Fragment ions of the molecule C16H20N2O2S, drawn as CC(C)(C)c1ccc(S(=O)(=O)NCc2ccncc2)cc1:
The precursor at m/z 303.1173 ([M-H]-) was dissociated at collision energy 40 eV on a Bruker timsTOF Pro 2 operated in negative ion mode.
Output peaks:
197.064|100 C10H13O2S-;133.103|59 C10H13-;287.087|44 C15H15N2O2S-;303.117|40 C16H19N2O2S-;78.035|31 C5H4N-;64.971|25 HO2S-;63.963|15 O2S-;149.097|13
CCS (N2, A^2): 178.8
